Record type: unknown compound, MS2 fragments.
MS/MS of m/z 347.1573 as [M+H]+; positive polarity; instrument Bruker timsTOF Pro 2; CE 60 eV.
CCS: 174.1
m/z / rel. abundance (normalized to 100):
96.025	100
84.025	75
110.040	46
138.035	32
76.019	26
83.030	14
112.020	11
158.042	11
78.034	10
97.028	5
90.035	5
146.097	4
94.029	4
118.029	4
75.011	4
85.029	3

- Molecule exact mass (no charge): 346.1493
- Precursor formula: C19H21F2N2O2+
- Peak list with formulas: 158.042 C7H6F2NO+; 138.035 C7H5FNO+; 110.040 C6H5FN+; 78.034 C5H4N+; 76.019 C5H2N+
- Note: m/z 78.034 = C5H4N+
- What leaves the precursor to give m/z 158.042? C12H15NO
- Neutral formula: C19H20F2N2O2
- Number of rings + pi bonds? 10
- Functional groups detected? amide, benzene ring, pyridine
- SMILES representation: CC1(C)CCN(C(=O)c2ncccc2OCC(F)F)c2ccccc21
